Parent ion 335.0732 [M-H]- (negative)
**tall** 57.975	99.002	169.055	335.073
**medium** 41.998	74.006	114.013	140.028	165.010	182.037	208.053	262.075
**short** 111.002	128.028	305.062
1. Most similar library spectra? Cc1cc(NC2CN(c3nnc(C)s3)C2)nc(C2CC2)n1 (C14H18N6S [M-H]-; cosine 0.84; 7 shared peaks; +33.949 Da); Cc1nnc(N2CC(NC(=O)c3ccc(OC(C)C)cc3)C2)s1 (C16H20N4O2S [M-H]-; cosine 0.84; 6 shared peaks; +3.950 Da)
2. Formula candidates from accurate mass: C15H17ClN4OS (-2.0 ppm), C12H14F6O4 (+2.5 ppm), C20H16O3S (-4.6 ppm), C11H18FN4O3PS (-4.9 ppm); 52 CHNOPSFCl formulas within 5 ppm
3. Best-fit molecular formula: C15H17ClN4OS
4. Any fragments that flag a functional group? 41.998 = cyanate
5. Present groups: amide, benzene ring, aryl chloride
6. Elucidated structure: c1(N2CC(NC(=O)CCc3cccc(Cl)c3)C2)nnc(C)s1
7. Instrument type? Orbitrap ID-X
8. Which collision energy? NCE 30%
